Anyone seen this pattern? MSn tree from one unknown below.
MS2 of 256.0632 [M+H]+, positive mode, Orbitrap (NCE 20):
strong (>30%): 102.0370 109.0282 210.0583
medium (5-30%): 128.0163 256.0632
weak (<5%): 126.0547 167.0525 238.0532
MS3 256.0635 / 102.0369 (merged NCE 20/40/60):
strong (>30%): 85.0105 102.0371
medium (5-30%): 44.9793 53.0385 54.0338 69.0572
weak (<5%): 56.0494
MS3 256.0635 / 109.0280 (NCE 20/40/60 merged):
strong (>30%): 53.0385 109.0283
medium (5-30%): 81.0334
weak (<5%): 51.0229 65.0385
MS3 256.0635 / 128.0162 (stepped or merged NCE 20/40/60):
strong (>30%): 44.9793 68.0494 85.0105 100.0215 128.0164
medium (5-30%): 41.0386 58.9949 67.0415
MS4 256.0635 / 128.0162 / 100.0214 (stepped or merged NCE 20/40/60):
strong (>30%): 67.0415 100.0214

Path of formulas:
C11H14NO4S+, minus C7H6O4 gives C4H8NS+
C11H14NO4S+, minus C5H9NO2S gives C6H5O2+
C11H14NO4S+, minus C6H8O3 gives C5H6NOS+, minus CO gives C4H6NS+
Formula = C11H13NO4S
Smiles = Cc1ccoc1C(=O)NC1(C(=O)O)CCSC1
